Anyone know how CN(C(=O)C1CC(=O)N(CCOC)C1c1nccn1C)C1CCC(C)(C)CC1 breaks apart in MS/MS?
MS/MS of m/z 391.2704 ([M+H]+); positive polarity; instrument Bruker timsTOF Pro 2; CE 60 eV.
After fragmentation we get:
<MZ>121.0765 136.0876 83.0607 119.0610 95.0606 190.0985 162.1033 149.0716 109.0764 168.1135 110.0624 168.0659</MZ>
<abundance>999 876 695 681 533 518 490 456 360 357 357 327</abundance>
<ion>"C7H9N2+" "C7H10N3+" "C4H7N2+" "C7H7N2+" "C5H7N2+" "C10H12N3O+" "C9H12N3+" "C8H9N2O+" "C6H9N2+" "C8H14N3O+" "C6H8NO+" "C8H10NO3+"</ion>
Collision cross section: 199.9
